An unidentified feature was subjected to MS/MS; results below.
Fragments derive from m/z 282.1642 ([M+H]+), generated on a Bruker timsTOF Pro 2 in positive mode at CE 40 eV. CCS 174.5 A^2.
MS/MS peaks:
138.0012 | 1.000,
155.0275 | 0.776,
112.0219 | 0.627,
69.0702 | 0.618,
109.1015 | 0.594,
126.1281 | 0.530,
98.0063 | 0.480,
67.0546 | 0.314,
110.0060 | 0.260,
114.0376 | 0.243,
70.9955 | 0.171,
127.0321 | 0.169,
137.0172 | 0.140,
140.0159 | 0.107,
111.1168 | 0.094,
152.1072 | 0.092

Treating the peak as [M+H]+ leaves a neutral of 282.1642 - 1.0073 = 281.1569 Da.
My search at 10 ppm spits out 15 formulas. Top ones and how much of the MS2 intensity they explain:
C11H24FN3O2S -1.4 ppm, 41%
C14H23N3OS +2.6 ppm, 100%
C12H28NO2PS -3.2 ppm, 41%
C12H25FNO3P +4.7 ppm, 52%
C7H20FN9S +8.1 ppm, 42%
m/z 112.0219 fits C14H23N3OS (as C5H6NS+) and rules out C12H25FNO3P.
On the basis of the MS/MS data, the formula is C14H23N3OS (+2.6 ppm; 5 rings and double bonds).
Main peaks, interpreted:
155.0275 C6H7N2OS+, loss of C8H17N
138.0012 C6H4NOS+, loss of C8H20N2
126.1281 C8H16N+, loss of C6H8N2OS
112.0219 C5H6NS+, loss of C9H18N2O
110.0060 C5H4NS+, loss of C9H20N2O
109.1015 C8H13+, loss of C6H11N3OS
98.0063 C4H4NS+, loss of C10H20N2O
69.0702 C5H9+, loss of C9H15N3OS
67.0546 C5H7+, loss of C9H17N3OS
Rough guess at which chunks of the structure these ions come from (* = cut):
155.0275 *C(=O)Cc1csc(CN)n1
138.0012 *Cc1nc(CC(*)=O)cs1
126.1281 *NC1CCC(CC)CC1
112.0219 *Cc1csc(C*)n1
Hence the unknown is CCC1CCC(NC(=O)Cc2csc(CN)n2)CC1, corresponding to C14H23N3OS.
